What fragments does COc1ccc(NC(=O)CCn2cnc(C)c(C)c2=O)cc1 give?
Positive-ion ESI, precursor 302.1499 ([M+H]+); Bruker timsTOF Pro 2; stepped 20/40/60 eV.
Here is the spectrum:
strong (>30%): 122.0606 125.0716 178.0869 179.0826 302.1504
medium (5-30%): 95.0497 124.0763 136.0765 150.0555
weak (<5%): 98.0608 150.0918
Ion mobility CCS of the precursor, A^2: 176.2
